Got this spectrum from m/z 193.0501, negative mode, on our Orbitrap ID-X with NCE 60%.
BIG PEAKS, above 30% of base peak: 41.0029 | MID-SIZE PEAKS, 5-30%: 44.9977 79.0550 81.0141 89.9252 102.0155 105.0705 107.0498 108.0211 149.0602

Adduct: [M-H]-
Neutral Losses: CO2 (carbon dioxide) to 149.0602
Formula: C10H10O4
Smiles: O=C(O)C1COc2cc(O)ccc2C1
